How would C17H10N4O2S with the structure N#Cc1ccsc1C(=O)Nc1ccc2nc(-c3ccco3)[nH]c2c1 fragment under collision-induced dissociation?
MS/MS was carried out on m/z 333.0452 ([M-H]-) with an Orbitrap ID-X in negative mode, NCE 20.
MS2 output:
(333.0446 100) C17H9N4O2S- | (224.0459 43) C12H6N3O2- | (107.9909 14) C5H2NS- | (99.0196 9)
